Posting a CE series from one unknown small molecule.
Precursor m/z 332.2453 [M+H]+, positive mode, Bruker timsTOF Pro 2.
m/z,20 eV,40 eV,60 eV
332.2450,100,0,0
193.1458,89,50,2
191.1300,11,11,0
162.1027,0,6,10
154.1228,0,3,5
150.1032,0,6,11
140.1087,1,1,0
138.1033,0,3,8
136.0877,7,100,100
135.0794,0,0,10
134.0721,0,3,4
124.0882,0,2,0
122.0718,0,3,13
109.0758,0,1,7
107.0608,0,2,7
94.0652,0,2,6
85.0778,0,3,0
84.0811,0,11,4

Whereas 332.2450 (C18H30N5O+) is the most intense fragment under gentle conditions, 136.0877 (C7H10N3+) prevails under harsh ones.
1. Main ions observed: 193.1458 C10H17N4+, 191.1300 C10H15N4+, 150.1032 C8H12N3+, 136.0877 C7H10N3+, 135.0794 C9H11O+, 122.0718 C6H8N3+, 84.0811 C5H10N+
2. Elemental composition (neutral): C18H29N5O
3. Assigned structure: CN1CCN(c2ncc(CN3CCOC4(CCCC4)C3)cn2)CC1
